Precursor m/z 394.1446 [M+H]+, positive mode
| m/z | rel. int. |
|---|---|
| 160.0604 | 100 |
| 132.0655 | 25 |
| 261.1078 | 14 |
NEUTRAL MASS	393.1383
CANDIDATE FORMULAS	C19H19N7OS (+0.4 ppm), C17H21FN5O3P (+1.8 ppm), C14H23N3O10 (-2.6 ppm), C15H25Cl2F4N3 (+2.9 ppm); 63 CHNOPSFCl formulas within 5 ppm
FORMULA	C14H23N3O10
PRECURSOR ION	C14H24N3O10+
FRAGMENTS	261.1078 C10H17N2O6+; 160.0604 C6H10NO4+; 132.0655 C5H10NO3+
SMILES	O=C(O)CN(CCN(CC(=O)O)CC(=O)O)CCN(CC(=O)O)CC(=O)O
NAME	Pentetic acid
INSTRUMENT	Orbitrap ID-X
COLLISION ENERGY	NCE 30%
